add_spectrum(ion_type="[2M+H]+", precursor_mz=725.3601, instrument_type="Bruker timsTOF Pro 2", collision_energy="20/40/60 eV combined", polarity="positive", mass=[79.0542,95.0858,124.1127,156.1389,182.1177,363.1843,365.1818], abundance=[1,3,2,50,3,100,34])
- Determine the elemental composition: C20H27ClN2O2
- What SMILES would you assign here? C1(c2cccc(Cl)c2)CC(NC(=O)N2CC(COC)(C3CCC3)C2)C1
